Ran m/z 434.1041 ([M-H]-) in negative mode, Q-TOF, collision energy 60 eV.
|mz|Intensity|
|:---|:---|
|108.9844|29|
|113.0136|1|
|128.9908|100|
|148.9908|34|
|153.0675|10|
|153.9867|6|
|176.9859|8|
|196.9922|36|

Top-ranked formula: C19H19ClFN5O4. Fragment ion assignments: 196.9922 C8H3ClFN2O-, 176.9859 C8H2ClN2O-, 153.0675 C7H9N2O2-, 148.9908 C7H2ClN2-, 128.9908 C6H3ClF-, 108.9844 C6H2Cl-. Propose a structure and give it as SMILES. O=C(CCN1C(=O)NC2(CCCC2)C1=O)NCc1noc(-c2ccc(Cl)cc2F)n1.
